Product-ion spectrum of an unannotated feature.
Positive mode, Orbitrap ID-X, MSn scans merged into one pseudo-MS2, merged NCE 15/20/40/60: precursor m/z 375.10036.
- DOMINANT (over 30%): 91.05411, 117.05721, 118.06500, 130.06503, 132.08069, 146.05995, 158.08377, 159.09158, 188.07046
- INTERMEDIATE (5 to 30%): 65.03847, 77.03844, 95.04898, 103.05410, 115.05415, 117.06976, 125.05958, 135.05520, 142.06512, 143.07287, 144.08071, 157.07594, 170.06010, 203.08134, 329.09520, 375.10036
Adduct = [M+H]+
Formula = C18H18N2O5S
Smiles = COc1ccc(S(=O)(=O)NC(Cc2c[nH]c3ccccc23)C(=O)O)cc1
